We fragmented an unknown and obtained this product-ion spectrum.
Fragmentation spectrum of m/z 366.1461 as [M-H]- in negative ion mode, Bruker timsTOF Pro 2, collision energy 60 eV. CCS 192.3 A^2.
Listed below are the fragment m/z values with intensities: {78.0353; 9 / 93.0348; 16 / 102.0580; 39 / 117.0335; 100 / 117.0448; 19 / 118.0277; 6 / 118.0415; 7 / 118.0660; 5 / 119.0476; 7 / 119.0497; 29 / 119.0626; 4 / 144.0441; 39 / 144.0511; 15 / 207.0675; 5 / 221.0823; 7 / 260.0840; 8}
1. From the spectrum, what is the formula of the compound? C20H21N3O4
2. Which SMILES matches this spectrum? COCC(=O)N(C)CC(=O)NC(c1cccnc1)c1cc2ccccc2o1
